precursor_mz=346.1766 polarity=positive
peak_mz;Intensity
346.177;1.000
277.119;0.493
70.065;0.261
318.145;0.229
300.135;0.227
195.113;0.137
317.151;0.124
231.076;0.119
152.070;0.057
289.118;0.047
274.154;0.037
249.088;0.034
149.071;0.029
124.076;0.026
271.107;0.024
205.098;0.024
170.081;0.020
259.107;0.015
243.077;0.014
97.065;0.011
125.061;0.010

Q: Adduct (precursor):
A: [M+H]+
Q: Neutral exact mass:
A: 345.1689
Q: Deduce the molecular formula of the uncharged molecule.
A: C18H23N3O4
Q: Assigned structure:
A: C1CC1N1CC(C(=O)Nc2cccc(NC(=O)OCC)c2C)CC1=O
Q: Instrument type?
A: Bruker timsTOF Pro 2
Q: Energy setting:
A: 20 eV
Q: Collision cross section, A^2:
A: 175.7
